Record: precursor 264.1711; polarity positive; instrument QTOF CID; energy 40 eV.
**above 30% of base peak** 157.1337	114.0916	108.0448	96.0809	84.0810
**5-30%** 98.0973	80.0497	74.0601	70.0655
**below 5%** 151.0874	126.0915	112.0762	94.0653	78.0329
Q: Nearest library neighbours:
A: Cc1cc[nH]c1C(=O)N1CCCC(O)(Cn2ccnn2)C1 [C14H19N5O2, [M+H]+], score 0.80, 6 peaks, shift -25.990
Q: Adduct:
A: [M+H]+
Q: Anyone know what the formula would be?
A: C14H21N3O2
Q: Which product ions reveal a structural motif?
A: 84.0810 = tetrahydropyridinium (piperidine type)
Q: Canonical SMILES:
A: Cc1cc[nH]c1C(=O)N1CCOC2CCN(C)CC21
